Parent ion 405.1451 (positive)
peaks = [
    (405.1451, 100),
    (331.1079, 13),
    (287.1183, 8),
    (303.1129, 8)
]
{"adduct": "[M+H]+", "formula": "C23H20N2O5", "fragments": "331.1079 C20H15N2O3+, 303.1129 C19H15N2O2+, 287.1183 C19H15N2O+", "class": "Alkaloids and derivatives / Camptothecins", "name": "Camptothecin-20-O-propionate", "smiles": "CCC(=O)OC1(CC)C(=O)OCc2c1cc1n(c2=O)Cc2cc3ccccc3nc2-1", "instrument": "Orbitrap ID-X", "collision_energy": "NCE 20"}
